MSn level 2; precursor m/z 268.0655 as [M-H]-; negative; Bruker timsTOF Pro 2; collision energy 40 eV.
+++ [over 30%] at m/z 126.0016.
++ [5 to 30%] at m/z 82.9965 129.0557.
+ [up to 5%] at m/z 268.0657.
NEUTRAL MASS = 269.0722
CANDIDATE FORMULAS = C11H13FN3O2P (-0.6 ppm), C12H15NO4S (+2.2 ppm), C8H15NO9 (-7.1 ppm); 22 CHNOPSFCl formulas within 10 ppm
FORMULA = C12H15NO4S
PRECURSOR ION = C12H14NO4S-
FRAGMENTS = 129.0557 C6H9O3-, 126.0016 C5H4NOS-, 82.9965 C4H3S-
SMILES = O=C(NCC1(C(=O)O)CCOCC1)c1ccsc1
